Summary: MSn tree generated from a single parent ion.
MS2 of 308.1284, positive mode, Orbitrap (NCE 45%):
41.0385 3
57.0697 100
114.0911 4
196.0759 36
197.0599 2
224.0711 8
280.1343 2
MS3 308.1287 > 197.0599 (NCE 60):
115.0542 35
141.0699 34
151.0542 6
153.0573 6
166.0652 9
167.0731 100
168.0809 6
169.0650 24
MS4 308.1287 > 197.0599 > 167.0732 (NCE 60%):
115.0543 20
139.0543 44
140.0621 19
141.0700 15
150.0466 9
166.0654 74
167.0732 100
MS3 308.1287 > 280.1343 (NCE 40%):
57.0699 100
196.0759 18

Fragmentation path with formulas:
C19H18NO3+ -(CO)-> C18H18NO2+
ADDUCT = [M+H]+
FORMULA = C19H17NO3
SMILES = CC(C)(C)C(=O)Nc1ccc2c(c1)C(=O)C(=O)c1ccccc1-2
